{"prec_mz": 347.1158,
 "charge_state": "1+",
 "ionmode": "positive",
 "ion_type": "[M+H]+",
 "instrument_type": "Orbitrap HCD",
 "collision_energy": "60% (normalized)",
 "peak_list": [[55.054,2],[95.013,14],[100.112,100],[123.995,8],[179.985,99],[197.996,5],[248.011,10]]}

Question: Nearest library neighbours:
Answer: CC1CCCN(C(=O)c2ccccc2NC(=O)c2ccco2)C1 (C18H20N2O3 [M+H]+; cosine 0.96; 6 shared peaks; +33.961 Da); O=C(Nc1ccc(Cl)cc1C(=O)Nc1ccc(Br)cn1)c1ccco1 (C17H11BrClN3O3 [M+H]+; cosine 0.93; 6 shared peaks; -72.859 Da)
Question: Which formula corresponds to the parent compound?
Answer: C18H19ClN2O3
Question: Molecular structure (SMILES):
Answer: CC1CCN(C(=O)c2cc(Cl)ccc2NC(=O)c2ccco2)CC1
